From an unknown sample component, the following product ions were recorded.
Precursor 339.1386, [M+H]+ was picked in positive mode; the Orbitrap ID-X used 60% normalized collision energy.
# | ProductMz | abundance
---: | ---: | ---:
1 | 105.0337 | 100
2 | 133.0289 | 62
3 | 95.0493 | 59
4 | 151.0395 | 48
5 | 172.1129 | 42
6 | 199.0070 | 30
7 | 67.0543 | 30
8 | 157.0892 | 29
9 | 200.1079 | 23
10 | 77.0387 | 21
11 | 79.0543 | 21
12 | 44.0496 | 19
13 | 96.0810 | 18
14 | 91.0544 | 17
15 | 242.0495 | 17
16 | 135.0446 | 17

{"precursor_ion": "C16H23N2O4S+", "fragments": "199.0070 C8H7O4S+; 172.1129 C12H14N+; 133.0289 C8H5O2+; 105.0337 C7H5O+; 95.0493 C6H7O+", "diagnostic_ions": "105.0337 = benzoyl, 77.0387 = phenyl", "formula": "C16H22N2O4S", "smiles": "C=C1CCN(C(=O)c2ccc(OC)c(S(=O)(=O)N(C)C)c2)CC1"}
